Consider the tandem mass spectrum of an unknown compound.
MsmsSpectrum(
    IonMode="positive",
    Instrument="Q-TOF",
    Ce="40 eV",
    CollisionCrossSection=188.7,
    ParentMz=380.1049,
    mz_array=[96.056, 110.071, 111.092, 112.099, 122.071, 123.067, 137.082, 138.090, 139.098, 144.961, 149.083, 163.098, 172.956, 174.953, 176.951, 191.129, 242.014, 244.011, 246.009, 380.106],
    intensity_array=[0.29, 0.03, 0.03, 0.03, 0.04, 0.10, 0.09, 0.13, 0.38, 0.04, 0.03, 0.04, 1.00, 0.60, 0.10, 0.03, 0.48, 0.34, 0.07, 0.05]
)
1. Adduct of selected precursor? [M+H]+
2. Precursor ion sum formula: C17H20Cl2N5O+
3. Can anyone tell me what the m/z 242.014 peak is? C11H10Cl2NO+
4. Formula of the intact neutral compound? C17H19Cl2N5O
5. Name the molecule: 2-({[1-(3,5-dichlorobenzoyl)pyrrolidin-3-yl](methyl)amino}methyl)pyrimidin-4-amine
6. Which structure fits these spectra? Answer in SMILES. CN(Cc1nccc(N)n1)C1CCN(C(=O)c2cc(Cl)cc(Cl)c2)C1
